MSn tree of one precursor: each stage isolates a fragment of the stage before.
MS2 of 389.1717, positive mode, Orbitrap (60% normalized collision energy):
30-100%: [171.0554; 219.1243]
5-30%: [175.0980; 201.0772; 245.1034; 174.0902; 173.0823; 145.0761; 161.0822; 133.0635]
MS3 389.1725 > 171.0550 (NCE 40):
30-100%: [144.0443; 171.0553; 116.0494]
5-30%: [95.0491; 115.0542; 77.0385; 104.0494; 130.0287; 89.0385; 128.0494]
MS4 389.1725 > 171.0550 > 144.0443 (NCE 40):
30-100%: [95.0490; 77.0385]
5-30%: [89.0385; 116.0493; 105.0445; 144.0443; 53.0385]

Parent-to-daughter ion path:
C21H21N6O2+ -(C11H14N4O)-> C10H7N2O+ -(CHN)-> C9H6NO+
ADDUCT: [M+H]+
FORMULA: C21H20N6O2
SMILES: O=C(Nc1ccc2nc(N3CCOCC3)[nH]c2c1)c1cn[nH]c1-c1ccccc1
